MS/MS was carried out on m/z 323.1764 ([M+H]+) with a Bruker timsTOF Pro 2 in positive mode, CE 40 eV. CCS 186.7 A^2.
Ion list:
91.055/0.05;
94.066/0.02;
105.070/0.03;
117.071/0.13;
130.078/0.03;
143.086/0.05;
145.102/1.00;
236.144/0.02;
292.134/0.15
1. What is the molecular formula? C20H22N2O2
2. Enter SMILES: CNC(=O)c1cccc(NC(=O)C2(C)CCCc3ccccc32)c1
